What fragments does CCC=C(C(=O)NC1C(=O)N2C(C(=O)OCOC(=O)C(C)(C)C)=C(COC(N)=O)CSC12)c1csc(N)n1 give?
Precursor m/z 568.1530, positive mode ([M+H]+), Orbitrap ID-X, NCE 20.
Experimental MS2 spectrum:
208.0538:999[C9H10N3OS+] 347.0627:369[C15H15N4O2S2+] 181.0430:158[C8H9N2OS+] 303.0731:154[C14H15N4S2+] 507.1361:148[C22H27N4O6S2+] 477.1256:131[C21H25N4O5S2+] 57.0697:109[C4H9+] 272.0948:86[C12H18NO4S+] 375.0578:83[C16H15N4O3S2+] 479.1413:77[C21H27N4O5S2+] 238.0642:73[C10H12N3O2S+] 242.0842:63[C11H16NO3S+] 199.0534:62[C8H11N2O2S+] 265.1000:43 349.0779:42 393.0684:37[C16H17N4O4S2+]
